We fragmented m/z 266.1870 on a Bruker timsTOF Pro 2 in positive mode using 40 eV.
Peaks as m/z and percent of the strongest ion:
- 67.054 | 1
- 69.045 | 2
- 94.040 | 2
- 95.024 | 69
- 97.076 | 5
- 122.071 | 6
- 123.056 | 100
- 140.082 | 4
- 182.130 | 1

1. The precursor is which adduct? [M+H]+
2. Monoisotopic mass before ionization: 265.1790
3. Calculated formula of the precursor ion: C14H24N3O2+
4. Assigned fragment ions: 123.056 C6H7N2O+; 122.071 C6H8N3+; 95.024 C4H3N2O+
5. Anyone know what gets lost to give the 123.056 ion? C8H17NO
6. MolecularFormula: C14H23N3O2
7. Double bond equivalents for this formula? 5
8. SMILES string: CCn1cc(C(=O)N(C(C)C)C2CCOCC2)cn1
